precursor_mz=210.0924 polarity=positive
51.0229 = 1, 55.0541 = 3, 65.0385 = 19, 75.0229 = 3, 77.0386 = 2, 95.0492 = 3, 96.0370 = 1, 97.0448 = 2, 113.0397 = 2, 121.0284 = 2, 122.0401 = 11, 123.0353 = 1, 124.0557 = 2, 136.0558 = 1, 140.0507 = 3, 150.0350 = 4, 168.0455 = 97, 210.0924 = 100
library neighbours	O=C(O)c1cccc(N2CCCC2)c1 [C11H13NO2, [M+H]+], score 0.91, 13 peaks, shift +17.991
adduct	[M+H]+
candidate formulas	C11H12FNO2 (-0.4 ppm), C6H13ClFN5 (+3.7 ppm)
formula	C11H12FNO2
fragments	168.0455 C8H7FNO2+; 150.0350 C8H5FNO+; 122.0401 C7H5FN+; 75.0229 C6H3+; 55.0541 C4H7+
smiles	O=C(O)c1ccc(F)c(N2CCCC2)c1
instrument	Orbitrap ID-X, MSn scans merged into one pseudo-MS2
collision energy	NCE 20/40/45/60 merged
